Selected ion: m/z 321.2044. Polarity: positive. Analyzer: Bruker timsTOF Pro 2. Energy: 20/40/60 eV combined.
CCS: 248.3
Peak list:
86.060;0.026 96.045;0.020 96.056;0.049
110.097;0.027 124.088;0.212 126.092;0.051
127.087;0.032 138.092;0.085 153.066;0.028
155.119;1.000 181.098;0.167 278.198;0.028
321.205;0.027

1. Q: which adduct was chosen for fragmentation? [M+H]+
2. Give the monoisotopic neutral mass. 320.1961
3. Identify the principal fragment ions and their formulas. 181.098 C9H13N2O2+, 155.119 C8H15N2O+, 138.092 C8H12NO+, 126.092 C7H12NO+, 124.088 C6H10N3+
4. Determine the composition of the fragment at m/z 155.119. C8H15N2O+
5. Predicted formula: C15H24N6O2
6. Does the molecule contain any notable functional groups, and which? lactam; urea; pyrrolidine
7. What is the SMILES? CCn1nc(C)c(CNC(=O)N2CCC(N3CCCC3=O)C2)n1
8. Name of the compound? N-[(2-ethyl-5-methyl-2H-1,2,3-triazol-4-yl)methyl]-2-oxo-[1,3'-bipyrrolidine]-1'-carboxamide
